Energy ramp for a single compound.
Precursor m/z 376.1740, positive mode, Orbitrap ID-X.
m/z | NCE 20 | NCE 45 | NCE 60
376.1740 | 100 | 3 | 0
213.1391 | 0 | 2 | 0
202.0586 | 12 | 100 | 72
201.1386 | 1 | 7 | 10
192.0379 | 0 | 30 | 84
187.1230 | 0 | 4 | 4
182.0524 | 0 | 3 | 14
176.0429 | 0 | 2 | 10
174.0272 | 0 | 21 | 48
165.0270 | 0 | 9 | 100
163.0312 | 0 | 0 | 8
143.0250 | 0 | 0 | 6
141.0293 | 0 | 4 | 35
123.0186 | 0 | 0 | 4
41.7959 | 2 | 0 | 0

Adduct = [M+H]+
Fragments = 202.0586 C8H7F3N3+; 182.0524 C8H6F2N3+; 174.0272 C6H3F3N3+
Formula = C19H20F3N5
Smiles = FC(F)(F)c1ccnc(N2CC(n3c(C(C)(C)C)nc4ccccc43)C2)n1
